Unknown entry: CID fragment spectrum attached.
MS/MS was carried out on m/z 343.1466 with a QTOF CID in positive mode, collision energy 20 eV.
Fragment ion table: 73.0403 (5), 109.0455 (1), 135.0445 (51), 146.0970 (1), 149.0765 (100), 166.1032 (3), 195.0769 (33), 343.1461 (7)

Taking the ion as [M+H]+, the neutral mass is 343.1466 - 1.0073 = 342.1393 Da.
66 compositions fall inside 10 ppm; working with C19H19FN2O3 (+4.0 ppm; RDBE 11).
Interpretation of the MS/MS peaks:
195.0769 C9H11N2O3+, loss of C10H9F
149.0765 C10H10F+, loss of C9H10N2O3
135.0445 C8H7O2+, loss of C11H13FN2O; methylenedioxybenzyl or methoxybenzoyl
73.0403 C2H5N2O+, loss of C17H15FO2
The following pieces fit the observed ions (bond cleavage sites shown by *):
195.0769 *NC(=O)NCc1ccc2c(c1)OCO2
149.0765 *C1CCCc2cc(F)ccc21
135.0445 *Cc1ccc2c(c1)OCO2
73.0403 *CNC(=O)N*
Assigned: 3-[(1,3-dioxaindan-5-yl)methyl]-1-(6-fluoro-1,2,3,4-tetrahydronaphthalen-1-yl)urea / C19H19FN2O3 / O=C(NCc1ccc2c(c1)OCO2)NC1CCCc2cc(F)ccc21
